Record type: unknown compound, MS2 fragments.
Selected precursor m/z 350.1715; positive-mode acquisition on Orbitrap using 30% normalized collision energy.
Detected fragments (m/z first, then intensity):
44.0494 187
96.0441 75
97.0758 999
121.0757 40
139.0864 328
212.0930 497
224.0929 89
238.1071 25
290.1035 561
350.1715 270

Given [M+H]+, one obtains M = 350.1715 - 1.0073 = 349.1642 Da.
My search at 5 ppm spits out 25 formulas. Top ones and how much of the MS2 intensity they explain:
C10H23N9O3S -0.7 ppm, 100%
C14H24FN3O6 -2.0 ppm, 99%
C18H19N7O -2.5 ppm, 100%
Tie-break: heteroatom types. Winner C18H19N7O (-2.5 ppm, RDBE 13); runner-up C10H23N9O3S needs more element kinds.
Fragment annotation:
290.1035 C16H12N5O+, loss of C2H8N2
224.0929 C12H10N5+, loss of C6H10N2O
212.0930 C11H10N5+, loss of C7H10N2O
139.0864 C7H11N2O+, loss of C11H9N5
121.0757 C7H9N2+, loss of C11H11N5O
97.0758 C5H9N2+, loss of C13H11N5O
96.0441 C5H6NO+, loss of C13H14N6
44.0494 C2H6N+, loss of C16H14N6O
Substructure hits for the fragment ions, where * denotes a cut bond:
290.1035 *C(=O)CC1(*)CN(c2ncnc3c2cnn3-c2ccccc2)C1
212.0930 *N(*)c1ncnc2c1cnn2-c1ccccc1
139.0864 *CC1(C*)CC(=O)NCCN1
The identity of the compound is O=C1CC2(CN(c3ncnc4c3cnn4-c3ccccc3)C2)NCCN1, formula C18H19N7O.
